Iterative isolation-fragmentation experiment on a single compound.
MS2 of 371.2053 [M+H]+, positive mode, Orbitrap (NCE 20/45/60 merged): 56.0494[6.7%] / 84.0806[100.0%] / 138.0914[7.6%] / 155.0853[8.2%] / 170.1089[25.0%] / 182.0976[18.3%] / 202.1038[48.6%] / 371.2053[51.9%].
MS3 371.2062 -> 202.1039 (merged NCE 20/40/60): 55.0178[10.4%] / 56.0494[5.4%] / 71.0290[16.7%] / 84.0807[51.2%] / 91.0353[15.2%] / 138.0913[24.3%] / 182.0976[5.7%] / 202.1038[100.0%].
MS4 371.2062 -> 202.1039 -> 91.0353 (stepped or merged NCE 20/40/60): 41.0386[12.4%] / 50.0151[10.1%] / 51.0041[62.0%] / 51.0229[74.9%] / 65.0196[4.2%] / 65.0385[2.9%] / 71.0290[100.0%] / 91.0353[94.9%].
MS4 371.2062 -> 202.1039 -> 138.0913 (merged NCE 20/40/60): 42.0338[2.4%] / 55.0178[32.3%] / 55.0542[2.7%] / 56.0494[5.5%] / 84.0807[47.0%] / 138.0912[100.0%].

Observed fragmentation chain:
C18H26F3N4O+ -(C8H12FN3)-> C10H14F2NO+ -(C6H9NO)-> C4H5F2+
C18H26F3N4O+ -(C8H12FN3)-> C10H14F2NO+ -(C2H2F2)-> C8H12NO+
1. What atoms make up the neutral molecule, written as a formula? C18H25F3N4O
2. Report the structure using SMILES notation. CC(C)c1ncnc(N(C)C2CCCN(C(=O)C3CC(F)(F)C3)C2)c1F
